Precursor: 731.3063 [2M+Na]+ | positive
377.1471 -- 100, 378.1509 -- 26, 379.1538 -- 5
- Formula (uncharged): C20H22N2O4
- Peak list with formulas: 377.1471 C20H22N2NaO4+
- Instrument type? Bruker timsTOF Pro 2
- Collision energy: 40 eV
- CCS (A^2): 269.9
